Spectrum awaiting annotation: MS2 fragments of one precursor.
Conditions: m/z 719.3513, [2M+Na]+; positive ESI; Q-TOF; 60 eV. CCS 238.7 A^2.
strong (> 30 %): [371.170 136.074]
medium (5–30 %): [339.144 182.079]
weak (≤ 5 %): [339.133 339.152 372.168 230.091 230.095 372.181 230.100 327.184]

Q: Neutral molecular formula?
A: C17H24N4O4
Q: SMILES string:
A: COCC1(C(=O)O)CCCN1C(=O)C1CCN(c2cnccn2)CC1
